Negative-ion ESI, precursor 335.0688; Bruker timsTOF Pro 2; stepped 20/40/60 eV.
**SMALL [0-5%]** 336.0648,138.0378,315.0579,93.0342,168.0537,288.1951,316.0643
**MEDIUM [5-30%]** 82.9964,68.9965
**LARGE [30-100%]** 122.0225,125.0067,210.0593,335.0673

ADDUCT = [M-H]-
FORMULA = C13H15F3N2O3S
PRECURSOR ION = C13H14F3N2O3S-
SMILES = O=C(CC(=O)N1CCOC(c2cccs2)C1)NCC(F)(F)F
NAME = 3-oxo-3-[2-(thiophen-2-yl)morpholin-4-yl]-N-(2,2,2-trifluoroethyl)propanamide
